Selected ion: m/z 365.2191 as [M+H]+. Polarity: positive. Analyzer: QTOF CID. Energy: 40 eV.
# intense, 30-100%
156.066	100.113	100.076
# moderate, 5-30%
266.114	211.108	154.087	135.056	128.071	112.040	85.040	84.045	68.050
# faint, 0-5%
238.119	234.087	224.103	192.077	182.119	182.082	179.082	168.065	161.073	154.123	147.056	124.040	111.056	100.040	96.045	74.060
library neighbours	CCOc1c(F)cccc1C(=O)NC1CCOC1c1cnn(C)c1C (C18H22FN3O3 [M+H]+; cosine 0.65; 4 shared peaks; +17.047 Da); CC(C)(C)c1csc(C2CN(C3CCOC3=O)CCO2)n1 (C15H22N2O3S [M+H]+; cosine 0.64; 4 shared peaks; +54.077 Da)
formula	C18H28N4O4
precursor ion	C18H29N4O4+
fragments	156.066 C7H10NO3+, 135.056 C7H7N2O+, 100.113 C6H14N+, 100.076 C5H10NO+, 84.045 C4H6NO+
rdbe	7
name	4-[(2R,4R)-4-methoxy-2-(5-methyl-1,3,4-oxadiazol-2-yl)pyrrolidine-1-carbonyl]-1-(pentan-3-yl)pyrrolidin-2-one
smiles	CCC(CC)N1CC(C(=O)N2CC(OC)CC2c2nnc(C)o2)CC1=O
